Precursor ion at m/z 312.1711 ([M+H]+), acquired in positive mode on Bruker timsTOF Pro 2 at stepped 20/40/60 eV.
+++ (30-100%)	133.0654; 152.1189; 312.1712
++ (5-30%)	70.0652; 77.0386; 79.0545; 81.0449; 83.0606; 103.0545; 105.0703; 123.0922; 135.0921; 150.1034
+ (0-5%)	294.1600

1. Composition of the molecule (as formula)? C18H21N3O2
2. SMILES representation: O=C(Cc1ccc2c(c1)CCO2)N1CCCC(c2ccn[nH]2)C1
